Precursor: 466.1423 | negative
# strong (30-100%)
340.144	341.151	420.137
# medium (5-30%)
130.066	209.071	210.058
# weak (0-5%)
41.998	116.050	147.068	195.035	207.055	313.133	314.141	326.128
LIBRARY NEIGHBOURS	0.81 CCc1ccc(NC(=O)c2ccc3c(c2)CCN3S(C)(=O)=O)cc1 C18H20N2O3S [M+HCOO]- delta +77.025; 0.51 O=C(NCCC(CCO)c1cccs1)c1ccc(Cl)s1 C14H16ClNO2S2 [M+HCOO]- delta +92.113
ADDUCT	[M+HCOO]-
FORMULA	C23H23N3O3S
DIAGNOSTIC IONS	41.998 = cyanate
GROUPS	amide; aniline nitrogen; sulfonamide; benzene ring; pyridine
SMILES	CS(=O)(=O)N1CCCc2cc(C(=O)Nc3ccc(Cc4ccncc4)cc3)ccc21
INSTRUMENT	Orbitrap ID-X, MSn scans merged into one pseudo-MS2
COLLISION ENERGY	NCE 15/20/40/60 merged
